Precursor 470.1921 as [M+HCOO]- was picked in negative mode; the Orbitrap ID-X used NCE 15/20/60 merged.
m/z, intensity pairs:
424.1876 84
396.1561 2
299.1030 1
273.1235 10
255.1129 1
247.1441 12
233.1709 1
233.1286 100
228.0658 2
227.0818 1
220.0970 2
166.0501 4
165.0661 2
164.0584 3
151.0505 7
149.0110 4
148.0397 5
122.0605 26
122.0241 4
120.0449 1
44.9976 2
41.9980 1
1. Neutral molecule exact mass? 425.1951
2. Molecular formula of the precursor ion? C24H28N3O7-
3. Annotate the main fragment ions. 424.1876 C23H26N3O5-; 273.1235 C15H17N2O3-; 247.1441 C14H19N2O2-; 233.1286 C13H17N2O2-; 166.0501 C8H8NO3-; 151.0505 C7H7N2O2-; 148.0397 C8H6NO2-; 122.0605 C7H8NO-
4. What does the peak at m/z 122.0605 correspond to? C7H8NO-
5. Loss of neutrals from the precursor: CH2O2 (formic acid from the adduct) to 424.1876
6. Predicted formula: C23H27N3O5
7. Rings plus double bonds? 12
8. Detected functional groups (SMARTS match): amide, benzene ring, pyrimidine
9. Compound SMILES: O=C(Cn1c2c(c(=O)n(C3CCCCC3)c1=O)CCC2)Nc1ccc2c(c1)OCCO2
